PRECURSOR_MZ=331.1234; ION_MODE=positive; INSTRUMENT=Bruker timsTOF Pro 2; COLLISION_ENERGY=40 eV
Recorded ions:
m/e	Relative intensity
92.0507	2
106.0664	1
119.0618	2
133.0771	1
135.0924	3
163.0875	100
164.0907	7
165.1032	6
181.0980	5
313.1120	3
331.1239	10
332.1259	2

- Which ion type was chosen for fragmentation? [M+H]+
- Determine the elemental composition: C16H18N4O2S
- Output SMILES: O=C(Nc1nc(C2CC2)cs1)c1cc(N2CCOCC2)ccn1
